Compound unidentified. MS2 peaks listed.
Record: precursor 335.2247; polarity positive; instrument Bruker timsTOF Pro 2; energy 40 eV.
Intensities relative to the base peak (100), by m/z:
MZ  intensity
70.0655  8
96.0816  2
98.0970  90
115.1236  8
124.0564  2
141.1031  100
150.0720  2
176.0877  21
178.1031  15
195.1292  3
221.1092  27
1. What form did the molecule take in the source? [M+H]+
2. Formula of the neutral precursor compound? C18H27FN4O
3. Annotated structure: CN1CCCC(NC(=O)NCC2CCN(c3ccc(F)cc3)C2)C1
